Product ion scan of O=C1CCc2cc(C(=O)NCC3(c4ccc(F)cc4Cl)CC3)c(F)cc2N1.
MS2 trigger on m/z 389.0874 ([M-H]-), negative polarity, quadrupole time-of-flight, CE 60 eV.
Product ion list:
# m/z;intensité
134.040;85
135.049;278
162.036;375
163.044;1000
164.052;432
177.059;188
189.047;107
219.057;97
CCS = 196.0
